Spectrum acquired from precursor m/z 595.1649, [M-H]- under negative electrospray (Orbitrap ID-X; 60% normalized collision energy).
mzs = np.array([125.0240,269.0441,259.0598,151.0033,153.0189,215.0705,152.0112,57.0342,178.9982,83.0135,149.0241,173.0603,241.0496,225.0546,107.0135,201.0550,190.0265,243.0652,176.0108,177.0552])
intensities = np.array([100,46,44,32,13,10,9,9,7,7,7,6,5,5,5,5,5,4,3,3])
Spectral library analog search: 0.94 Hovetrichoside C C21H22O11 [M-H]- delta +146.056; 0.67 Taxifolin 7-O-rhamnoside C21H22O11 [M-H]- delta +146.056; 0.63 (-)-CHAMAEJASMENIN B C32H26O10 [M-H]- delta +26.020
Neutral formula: C27H32O15
Which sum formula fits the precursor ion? C27H31O15-
Key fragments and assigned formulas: 269.0441 C15H9O5-; 259.0598 C14H11O5-; 215.0705 C13H11O3-; 153.0189 C7H5O4-; 152.0112 C7H4O4-; 151.0033 C7H3O4-; 125.0240 C6H5O3-; 57.0342 C3H5O-
Can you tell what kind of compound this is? Flavonoids / Flavonoid glycosides
Structure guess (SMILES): CC1OC(OCC2OC(Oc3cc(O)cc4c3C(=O)C(O)(Cc3ccc(O)cc3)O4)C(O)C(O)C2O)C(O)C(O)C1O
